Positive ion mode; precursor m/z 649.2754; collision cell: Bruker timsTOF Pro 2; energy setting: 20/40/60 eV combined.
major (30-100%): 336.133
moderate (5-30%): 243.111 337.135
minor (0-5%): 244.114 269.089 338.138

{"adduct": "[2M+Na]+", "formula": "C17H19N3O3", "smiles": "COc1ccccc1N1CCCC(NC(=O)c2ccc[nH]2)C1=O"}
